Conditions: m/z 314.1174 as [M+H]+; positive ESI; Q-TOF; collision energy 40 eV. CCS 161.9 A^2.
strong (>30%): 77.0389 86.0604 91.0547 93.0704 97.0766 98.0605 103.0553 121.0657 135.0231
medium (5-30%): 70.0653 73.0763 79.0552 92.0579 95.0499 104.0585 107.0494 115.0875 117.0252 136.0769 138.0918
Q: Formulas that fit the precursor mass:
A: C13H17ClFN5O (-1.4 ppm), C13H19N3O4S (+1.6 ppm), C10H20FN3O5S (-2.1 ppm), C11H18F3N3O2S (+9.4 ppm); 47 CHNOPSFCl formulas within 10 ppm
Q: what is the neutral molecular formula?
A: C13H19N3O4S
Q: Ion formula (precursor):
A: C13H20N3O4S+
Q: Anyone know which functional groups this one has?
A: lactam; sulfonamide; pyrrolidine; furan
Q: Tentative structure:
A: C1(c2ccco2)CCCN1S(=O)(=O)N1CCNC(=O)CC1
